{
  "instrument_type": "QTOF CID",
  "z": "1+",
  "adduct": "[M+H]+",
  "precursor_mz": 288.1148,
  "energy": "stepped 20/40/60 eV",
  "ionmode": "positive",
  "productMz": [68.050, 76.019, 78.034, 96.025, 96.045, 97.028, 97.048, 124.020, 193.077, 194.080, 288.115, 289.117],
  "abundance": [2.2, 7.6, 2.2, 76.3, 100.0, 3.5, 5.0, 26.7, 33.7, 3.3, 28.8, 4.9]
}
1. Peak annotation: 193.077 C10H10FN2O+; 96.045 C5H6NO+; 96.025 C5H3FN+
2. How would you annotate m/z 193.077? C10H10FN2O+
3. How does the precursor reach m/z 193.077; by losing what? C5H5NO
4. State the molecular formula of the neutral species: C15H14FN3O2
5. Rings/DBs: 10
6. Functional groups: amide; pyridine; pyrrolidine; aryl fluoride
7. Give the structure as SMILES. O=C(c1ccc(F)cn1)N1CCC(Oc2cccnc2)C1
